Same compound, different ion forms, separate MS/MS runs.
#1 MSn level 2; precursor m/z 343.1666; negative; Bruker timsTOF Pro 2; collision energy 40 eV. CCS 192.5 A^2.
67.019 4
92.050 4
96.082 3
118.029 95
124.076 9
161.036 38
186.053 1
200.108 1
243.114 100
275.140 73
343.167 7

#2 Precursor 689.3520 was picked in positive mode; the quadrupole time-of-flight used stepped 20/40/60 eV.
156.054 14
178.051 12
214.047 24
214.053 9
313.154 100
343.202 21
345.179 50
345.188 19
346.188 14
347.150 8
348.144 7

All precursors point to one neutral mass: 344.1739 from 343.1666 as [M-H]-; 344.1724 from 689.3520 as [2M+H]+.
Q: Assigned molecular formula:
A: C19H24N2O4
Q: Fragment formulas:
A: from the [2M+H]+ precursor, 313.154 C18H21N2O3+
Q: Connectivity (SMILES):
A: CCC(CC)(CNC(=O)c1cccc(NC(=O)c2ccco2)c1)OC
